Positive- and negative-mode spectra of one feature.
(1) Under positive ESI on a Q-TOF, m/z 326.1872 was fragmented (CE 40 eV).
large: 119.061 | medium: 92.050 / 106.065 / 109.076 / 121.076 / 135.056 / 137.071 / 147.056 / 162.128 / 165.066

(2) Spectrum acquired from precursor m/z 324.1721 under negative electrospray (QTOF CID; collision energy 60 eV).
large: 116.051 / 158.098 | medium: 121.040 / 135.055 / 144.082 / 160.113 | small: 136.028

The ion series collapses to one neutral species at 325.1799 from 326.1872 as [M+H]+, 325.1794 from 324.1721 as [M-H]-.
{"formula": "C19H23N3O2", "fragments": "from the [M+H]+ precursor, 162.128 C11H16N+, 147.056 C8H7N2O+, 137.071 C7H9N2O+, 119.061 C7H7N2+, 92.050 C6H6N+", "smiles": "CC(C)C1CN(C(=O)c2c[nH]nc2C2CCOC2)c2ccccc21", "name": "1-[3-(oxolan-3-yl)-1H-pyrazole-4-carbonyl]-3-(propan-2-yl)-2,3-dihydro-1H-indole"}
